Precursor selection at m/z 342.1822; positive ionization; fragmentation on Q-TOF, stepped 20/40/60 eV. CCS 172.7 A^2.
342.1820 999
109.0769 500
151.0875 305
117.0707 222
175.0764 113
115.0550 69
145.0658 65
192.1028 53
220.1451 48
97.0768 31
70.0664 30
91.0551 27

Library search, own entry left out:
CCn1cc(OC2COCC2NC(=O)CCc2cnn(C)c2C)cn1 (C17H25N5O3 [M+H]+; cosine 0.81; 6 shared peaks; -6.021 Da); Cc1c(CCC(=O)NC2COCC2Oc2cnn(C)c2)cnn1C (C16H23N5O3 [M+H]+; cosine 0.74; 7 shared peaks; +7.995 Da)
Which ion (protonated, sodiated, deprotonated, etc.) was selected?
[M+H]+
Formula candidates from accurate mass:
C19H23N3O3 (+2.9 ppm), C9H21F2N9O3 (+4.0 ppm), C16H24F5NO (-8.4 ppm), C9H27N9OS2 (-9.0 ppm); 41 CHNOPSFCl formulas within 10 ppm
Formula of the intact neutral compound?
C19H23N3O3
What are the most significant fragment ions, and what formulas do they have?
175.0764 C11H11O2+; 151.0875 C8H11N2O+; 117.0707 C9H9+; 115.0550 C9H7+; 109.0769 C6H9N2+
Structure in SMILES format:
Cc1n[nH]c(C)c1CCC(=O)N1CCCC1c1ccc2c(c1)OCO2
Which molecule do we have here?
1-[2-(1,3-dioxaindan-5-yl)pyrrolidin-1-yl]-3-(3,5-dimethyl-1H-pyrazol-4-yl)propan-1-one
